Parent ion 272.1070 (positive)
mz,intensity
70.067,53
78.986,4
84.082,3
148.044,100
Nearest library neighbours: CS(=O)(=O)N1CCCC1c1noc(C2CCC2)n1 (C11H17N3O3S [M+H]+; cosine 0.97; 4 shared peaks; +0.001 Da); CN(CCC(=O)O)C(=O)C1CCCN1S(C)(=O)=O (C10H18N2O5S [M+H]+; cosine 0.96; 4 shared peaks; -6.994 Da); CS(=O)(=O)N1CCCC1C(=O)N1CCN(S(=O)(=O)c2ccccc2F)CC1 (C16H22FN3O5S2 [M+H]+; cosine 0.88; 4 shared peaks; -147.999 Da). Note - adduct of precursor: [M+H]+. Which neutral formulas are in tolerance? C11H14F5NO (+0.6 ppm), C11H17N3O3S (+2.4 ppm), C8H15F2N3O5 (+6.4 ppm), C13H18ClNO3 (+8.1 ppm); 27 CHNOPSFCl formulas within 10 ppm. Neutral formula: C11H17N3O3S. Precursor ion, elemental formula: C11H18N3O3S+. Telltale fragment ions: 70.067 = pyrrolinium (proline/pyrrolidine immonium). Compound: 3-(1-methanesulfonylpyrrolidin-2-yl)-5-(2-methylcyclopropyl)-1,2,4-oxadiazole. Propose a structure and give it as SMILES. N1(S(C)(=O)=O)CCCC1c1noc(C2CC2C)n1. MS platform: Bruker timsTOF Pro 2. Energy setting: 40 eV. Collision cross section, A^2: 157.8.
